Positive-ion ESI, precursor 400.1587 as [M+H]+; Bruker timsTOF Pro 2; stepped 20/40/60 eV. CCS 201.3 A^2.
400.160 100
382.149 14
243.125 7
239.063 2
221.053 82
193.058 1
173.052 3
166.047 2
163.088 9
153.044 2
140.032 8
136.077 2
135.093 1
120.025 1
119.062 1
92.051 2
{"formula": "C20H19F2N5O2", "fragments": "382.149 C20H18F2N5O+, 221.053 C11H7F2N2O+", "neutral_losses": "H2O (water) to 382.149", "smiles": "C1COCCN1c1ccc(NC(=O)c2nn(-c3c(F)cccc3F)cc2C)nc1", "name": "1-(2,6-difluorophenyl)-4-methyl-N-[5-(morpholin-4-yl)pyridin-2-yl]-1H-pyrazole-3-carboxamide"}
